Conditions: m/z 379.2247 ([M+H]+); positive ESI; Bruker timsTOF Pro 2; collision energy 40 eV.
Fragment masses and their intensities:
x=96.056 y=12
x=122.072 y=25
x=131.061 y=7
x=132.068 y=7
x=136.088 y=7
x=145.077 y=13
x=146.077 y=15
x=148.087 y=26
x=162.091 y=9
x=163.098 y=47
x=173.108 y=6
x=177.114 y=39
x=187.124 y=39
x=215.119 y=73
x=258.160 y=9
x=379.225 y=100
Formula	C21H26N6O
Smiles	CCCCc1nc2ccccc2n1CC(=O)N1CCN(c2ncccn2)CC1
Name	2-(2-butyl-1H-1,3-benzodiazol-1-yl)-1-[4-(pyrimidin-2-yl)piperazin-1-yl]ethan-1-one
